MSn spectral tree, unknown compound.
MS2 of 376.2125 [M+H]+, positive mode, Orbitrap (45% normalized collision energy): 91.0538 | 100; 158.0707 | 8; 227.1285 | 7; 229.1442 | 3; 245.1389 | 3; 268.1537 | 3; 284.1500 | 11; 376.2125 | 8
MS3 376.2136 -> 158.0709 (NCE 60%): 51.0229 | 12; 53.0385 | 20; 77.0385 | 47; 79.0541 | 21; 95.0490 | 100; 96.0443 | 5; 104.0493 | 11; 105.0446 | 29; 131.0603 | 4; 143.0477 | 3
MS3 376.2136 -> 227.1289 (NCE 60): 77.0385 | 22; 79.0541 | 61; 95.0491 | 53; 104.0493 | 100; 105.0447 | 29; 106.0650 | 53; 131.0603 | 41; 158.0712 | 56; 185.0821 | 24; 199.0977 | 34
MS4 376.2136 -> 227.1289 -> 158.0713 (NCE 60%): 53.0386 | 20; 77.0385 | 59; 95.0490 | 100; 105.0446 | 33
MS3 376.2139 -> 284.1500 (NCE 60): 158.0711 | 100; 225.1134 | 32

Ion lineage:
C22H26N5O+ -(C13H18N2O)-> C9H8N3+
C22H26N5O+ -(C9H11NO)-> C13H15N4+ -(C4H7N)-> C9H8N3+
C22H26N5O+ -(C7H8)-> C15H18N5O+
1. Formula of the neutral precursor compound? C22H25N5O
2. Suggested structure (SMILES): Cc1cc(C)c2c(N3CCCC3)nc(C(=O)N(C)Cc3ccccc3)nc2n1
3. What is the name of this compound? N-BENZYL-N,5,7-TRIMETHYL-4-(PYRROLIDIN-1-YL)PYRIDO[2,3-D]PYRIMIDINE-2-CARBOXAMIDE
